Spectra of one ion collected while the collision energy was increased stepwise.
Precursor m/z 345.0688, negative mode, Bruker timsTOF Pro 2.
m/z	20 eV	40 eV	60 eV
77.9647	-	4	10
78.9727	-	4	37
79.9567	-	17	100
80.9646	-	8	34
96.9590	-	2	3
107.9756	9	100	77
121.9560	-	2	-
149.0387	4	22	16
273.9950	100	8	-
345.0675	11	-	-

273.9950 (C10H9ClNO4S-) is most intense at low collision energy but is overtaken by 79.9567 (O3S-) at high collision energy.
ADDUCT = [M-H]-
FORMULA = C14H19ClN2O4S
SMILES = O=C(O)C(CNS(=O)(=O)N1CCCC1)Cc1ccccc1Cl
NAME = 2-[(2-chlorophenyl)methyl]-3-[(pyrrolidine-1-sulfonyl)amino]propanoic acid
